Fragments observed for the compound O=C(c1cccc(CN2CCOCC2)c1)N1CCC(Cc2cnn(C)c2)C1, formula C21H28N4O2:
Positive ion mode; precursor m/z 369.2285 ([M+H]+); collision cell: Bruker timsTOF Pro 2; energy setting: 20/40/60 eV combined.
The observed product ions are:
369.229:100;119.050:44;91.055:31;282.161:26;185.108:10;160.076:9;133.066:7;105.071:6;199.087:5;213.103:4
